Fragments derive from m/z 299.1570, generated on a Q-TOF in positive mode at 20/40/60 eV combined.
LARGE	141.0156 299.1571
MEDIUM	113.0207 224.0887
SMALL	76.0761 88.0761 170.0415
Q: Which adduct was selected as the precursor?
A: [M+H]+
Q: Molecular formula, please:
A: C15H20F2N2O2
Q: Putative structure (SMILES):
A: NCCCOC1CCN(C(=O)c2ccc(F)cc2F)CC1
